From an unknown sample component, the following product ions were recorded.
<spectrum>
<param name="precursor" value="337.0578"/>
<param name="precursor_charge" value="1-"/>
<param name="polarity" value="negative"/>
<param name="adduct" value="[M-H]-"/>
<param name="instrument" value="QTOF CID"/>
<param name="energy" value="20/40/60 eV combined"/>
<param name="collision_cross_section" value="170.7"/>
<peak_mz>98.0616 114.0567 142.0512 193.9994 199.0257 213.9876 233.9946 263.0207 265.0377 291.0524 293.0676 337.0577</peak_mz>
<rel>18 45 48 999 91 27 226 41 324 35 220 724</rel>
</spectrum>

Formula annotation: C13H14ClF3N2O3. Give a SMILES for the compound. CC(C(=O)O)N(C)CC(=O)Nc1ccc(Cl)c(C(F)(F)F)c1.
